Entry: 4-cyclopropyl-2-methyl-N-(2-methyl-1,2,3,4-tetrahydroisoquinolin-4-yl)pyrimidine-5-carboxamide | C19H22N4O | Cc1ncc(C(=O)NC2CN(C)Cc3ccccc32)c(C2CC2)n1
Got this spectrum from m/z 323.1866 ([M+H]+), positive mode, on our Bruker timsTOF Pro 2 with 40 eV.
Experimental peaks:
high (>30%) at m/z 144.081 [C10H10N+], 146.097 [C10H12N+].
mid (5-30%) at m/z 105.070 [C8H9+], 130.066 [C9H8N+], 131.073 [C9H9N+], 161.071 [C9H9N2O+].
low (<5%) at m/z 92.050, 103.054 [C8H7+], 133.076 [C8H9N2+].
Collision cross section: 180.2
